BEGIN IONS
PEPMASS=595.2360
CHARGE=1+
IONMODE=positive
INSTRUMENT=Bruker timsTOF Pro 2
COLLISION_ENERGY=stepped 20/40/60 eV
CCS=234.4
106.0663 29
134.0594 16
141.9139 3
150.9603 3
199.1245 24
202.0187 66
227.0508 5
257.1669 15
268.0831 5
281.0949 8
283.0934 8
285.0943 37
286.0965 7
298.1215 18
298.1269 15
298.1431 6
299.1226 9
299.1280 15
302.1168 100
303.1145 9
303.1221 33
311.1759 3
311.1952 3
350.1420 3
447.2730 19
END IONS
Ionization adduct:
[2M+H]+
Q: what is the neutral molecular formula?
C13H19N3O3S
Main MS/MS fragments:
298.1215 C13H20N3O3S+; 281.0949 C13H17N2O3S+; 134.0594 C8H8NO+; 106.0663 C7H8N+
Candidate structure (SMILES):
CNC(=O)c1ccc(S(=O)(=O)N2CCC(CN)C2)cc1
Molecule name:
4-{[3-(aminomethyl)pyrrolidin-1-yl]sulfonyl}-N-methylbenzamide
